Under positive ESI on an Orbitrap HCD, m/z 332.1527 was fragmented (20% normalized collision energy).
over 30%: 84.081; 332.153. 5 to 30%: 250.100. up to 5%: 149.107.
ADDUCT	[M+H]+
CANDIDATE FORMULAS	C13H19F2N5O3 (-0.5 ppm), C18H22ClN3O (+0.9 ppm), C12H23F2NO7 (+3.5 ppm); 22 CHNOPSFCl formulas within 5 ppm
FORMULA	C18H22ClN3O
PRECURSOR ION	C18H23ClN3O+
FRAGMENTS	250.100 C14H17ClNO+, 84.081 C5H10N+
GROUPS	amide, benzene ring, piperidine, pyrazole, aryl chloride
SMILES	N1(C(=O)CCc2cccc(Cl)c2)CCCCC1c1ccnn1C
